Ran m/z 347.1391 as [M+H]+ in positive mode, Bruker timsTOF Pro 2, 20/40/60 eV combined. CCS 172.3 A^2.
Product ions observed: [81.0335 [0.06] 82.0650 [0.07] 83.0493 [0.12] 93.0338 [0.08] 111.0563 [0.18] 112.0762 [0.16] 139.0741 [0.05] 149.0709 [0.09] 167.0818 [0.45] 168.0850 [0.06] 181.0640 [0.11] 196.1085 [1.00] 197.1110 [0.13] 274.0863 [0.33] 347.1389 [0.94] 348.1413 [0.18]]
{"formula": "C13H22N4O5S", "smiles": "CCNC(=O)CN(CC1CCC(c2nc(C)no2)O1)S(C)(=O)=O"}
